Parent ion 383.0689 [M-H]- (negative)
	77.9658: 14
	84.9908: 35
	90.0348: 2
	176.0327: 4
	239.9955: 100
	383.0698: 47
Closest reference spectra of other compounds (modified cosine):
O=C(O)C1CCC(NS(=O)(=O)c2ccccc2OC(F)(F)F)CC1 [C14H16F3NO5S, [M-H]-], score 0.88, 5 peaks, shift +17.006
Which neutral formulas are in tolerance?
C11H14F6N2O6 (+1.5 ppm), C17H15F3N2O3S (+1.6 ppm), C11H20ClF3N2O5S (+7.3 ppm), C16H23ClF2O2S2 (-8.9 ppm); 198 CHNOPSFCl formulas within 10 ppm
State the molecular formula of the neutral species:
C17H15F3N2O3S
Double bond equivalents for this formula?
10
Annotated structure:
c1cccc(OC(F)(F)F)c1S(=O)(=O)NCCc1c[nH]c2ccccc12
Instrument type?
Bruker timsTOF Pro 2
Energy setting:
20/40/60 eV combined
Collision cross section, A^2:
182.2
